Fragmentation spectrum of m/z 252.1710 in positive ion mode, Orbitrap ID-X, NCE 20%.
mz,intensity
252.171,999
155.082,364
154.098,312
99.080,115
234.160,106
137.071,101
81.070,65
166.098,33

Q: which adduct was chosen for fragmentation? [M+H]+
Neutral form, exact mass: 251.1634
Formula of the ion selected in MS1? C13H22N3O2+
Product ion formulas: 234.160 C13H20N3O+, 154.098 C7H12N3O+, 137.071 C7H9N2O+, 99.080 C6H11O+, 81.070 C6H9+
Formula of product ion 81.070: C6H9+
Observed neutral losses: H2O (water) to 234.160
Which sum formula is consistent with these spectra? C13H21N3O2
Equivalents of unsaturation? 5
Which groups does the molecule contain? amide; pyrazole
Elucidated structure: CC(C)n1ccc(C(=O)NCC2CCCCO2)n1
Compound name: N-[(oxan-2-yl)methyl]-1-(propan-2-yl)-1H-pyrazole-3-carboxamide
